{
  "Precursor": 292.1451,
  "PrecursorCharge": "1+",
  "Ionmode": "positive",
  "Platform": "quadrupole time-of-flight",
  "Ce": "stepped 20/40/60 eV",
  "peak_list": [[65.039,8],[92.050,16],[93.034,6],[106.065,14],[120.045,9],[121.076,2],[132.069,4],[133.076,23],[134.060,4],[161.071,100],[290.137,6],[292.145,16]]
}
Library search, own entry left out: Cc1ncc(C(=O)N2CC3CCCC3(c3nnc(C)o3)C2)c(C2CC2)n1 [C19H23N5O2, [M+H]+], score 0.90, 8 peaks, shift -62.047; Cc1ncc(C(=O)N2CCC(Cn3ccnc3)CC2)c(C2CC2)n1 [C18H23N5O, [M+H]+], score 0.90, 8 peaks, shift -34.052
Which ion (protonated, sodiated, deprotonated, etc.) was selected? [M+H-NH3]+
What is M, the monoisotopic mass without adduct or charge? 308.1637
What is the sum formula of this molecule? C18H20N4O
Parent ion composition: C18H18N3O+
Annotate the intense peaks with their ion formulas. 161.071 C9H9N2O+; 133.076 C8H9N2+; 132.069 C8H8N2+; 106.065 C7H8N+
Seeing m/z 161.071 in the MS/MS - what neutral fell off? C9H9N
SMILES: Cc1ncc(C(=O)NC2Cc3ccccc3C2N)c(C2CC2)n1
